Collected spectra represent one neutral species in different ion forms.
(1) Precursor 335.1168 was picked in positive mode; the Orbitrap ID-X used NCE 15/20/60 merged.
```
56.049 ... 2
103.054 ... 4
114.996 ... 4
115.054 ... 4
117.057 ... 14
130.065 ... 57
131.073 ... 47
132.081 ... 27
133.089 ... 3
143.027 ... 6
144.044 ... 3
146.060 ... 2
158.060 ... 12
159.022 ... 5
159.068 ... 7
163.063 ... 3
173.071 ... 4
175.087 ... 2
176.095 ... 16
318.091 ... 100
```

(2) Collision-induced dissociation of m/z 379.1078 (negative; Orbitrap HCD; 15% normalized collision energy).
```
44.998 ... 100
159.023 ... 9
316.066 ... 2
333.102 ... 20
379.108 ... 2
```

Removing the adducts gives 334.1095 from 335.1168 as [M+H]+; 334.1096 from 379.1078 as [M+HCOO]-.
Molecular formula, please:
C15H18N4O3S
Product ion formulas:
from the [M+HCOO]- precursor, 333.102 C15H17N4O3S-; 159.023 C5H7N2O2S-
2D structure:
CCn1cc(S(=O)(=O)N2CCCc3c(C(N)=O)cccc32)cn1
